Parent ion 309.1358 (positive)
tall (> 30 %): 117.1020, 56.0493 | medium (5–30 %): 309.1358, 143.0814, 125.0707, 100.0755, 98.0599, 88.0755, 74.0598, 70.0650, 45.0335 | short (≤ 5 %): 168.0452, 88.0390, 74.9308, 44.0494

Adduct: [M+H]+
Formula: C14H17FN4O3
Fragments: 117.1020 C5H13N2O+, 74.0598 C3H8NO+, 56.0493 C3H6N+
Smiles: NCC1CN(C(=O)NCc2noc3ccc(F)cc23)CCO1
Instrument: Orbitrap ID-X, MSn scans merged into one pseudo-MS2
Collision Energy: stepped or merged NCE 20/30/40/60
